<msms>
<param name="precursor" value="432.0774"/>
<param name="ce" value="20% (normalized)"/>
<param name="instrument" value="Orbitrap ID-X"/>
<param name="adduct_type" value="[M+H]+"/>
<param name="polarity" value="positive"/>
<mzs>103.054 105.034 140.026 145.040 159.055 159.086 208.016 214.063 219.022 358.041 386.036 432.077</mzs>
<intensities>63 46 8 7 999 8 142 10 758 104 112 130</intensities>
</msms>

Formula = C20H18ClN3O4S
Groups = ester; amide; thioether; benzene ring; aryl chloride
Smiles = CCOC(=O)CN(C(=O)CSc1nnc(-c2ccccc2)o1)c1ccc(Cl)cc1
